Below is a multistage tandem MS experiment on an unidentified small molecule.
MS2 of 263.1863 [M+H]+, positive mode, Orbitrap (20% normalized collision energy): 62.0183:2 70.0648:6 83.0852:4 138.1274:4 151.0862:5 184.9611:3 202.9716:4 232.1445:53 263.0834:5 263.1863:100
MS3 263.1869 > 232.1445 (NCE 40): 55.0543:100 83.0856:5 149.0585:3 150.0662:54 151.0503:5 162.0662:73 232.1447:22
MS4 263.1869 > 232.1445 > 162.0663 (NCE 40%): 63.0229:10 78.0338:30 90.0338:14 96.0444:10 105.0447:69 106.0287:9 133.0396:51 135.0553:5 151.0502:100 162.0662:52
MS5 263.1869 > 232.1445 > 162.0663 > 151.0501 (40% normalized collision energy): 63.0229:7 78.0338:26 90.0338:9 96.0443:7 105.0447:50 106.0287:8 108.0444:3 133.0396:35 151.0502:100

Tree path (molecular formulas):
C14H23N4O+ -(CH5N)-> C13H18N3O+ -(C5H10)-> C8H8N3O+
Q: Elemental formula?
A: C14H22N4O
Q: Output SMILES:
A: CNC(=O)Nc1cnc(N2CCCCC2C)c(C)c1
